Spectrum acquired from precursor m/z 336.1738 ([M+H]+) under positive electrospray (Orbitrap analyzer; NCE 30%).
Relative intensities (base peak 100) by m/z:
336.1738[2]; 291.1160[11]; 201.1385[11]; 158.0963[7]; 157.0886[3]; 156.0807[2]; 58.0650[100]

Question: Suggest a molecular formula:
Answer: C17H25N3O2S
Question: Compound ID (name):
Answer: Almotriptan
Question: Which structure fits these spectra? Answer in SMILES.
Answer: CN(C)CCc1c[nH]c2ccc(CS(=O)(=O)N3CCCC3)cc12
